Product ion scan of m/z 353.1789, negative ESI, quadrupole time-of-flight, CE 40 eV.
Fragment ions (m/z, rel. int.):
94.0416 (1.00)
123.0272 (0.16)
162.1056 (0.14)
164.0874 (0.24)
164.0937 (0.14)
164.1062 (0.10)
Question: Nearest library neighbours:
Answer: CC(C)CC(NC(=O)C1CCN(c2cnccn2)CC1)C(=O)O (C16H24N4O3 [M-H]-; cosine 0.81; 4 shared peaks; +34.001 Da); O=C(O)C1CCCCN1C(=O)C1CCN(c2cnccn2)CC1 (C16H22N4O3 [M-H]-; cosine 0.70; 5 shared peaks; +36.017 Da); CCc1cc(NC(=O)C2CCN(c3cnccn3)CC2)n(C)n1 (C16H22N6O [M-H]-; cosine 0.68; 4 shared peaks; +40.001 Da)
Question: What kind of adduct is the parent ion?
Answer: [M-H]-
Question: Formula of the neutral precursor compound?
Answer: C20H23FN4O
Question: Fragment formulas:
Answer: 164.1062 C10H14NO-; 164.0874 C10H11FN-; 94.0416 C4H4N3-
Question: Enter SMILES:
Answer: O=C(NCC1(c2ccc(F)cc2)CC1)C1CCN(c2cnccn2)CC1
Question: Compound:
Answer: N-{[1-(4-fluorophenyl)cyclopropyl]methyl}-1-(pyrazin-2-yl)piperidine-4-carboxamide
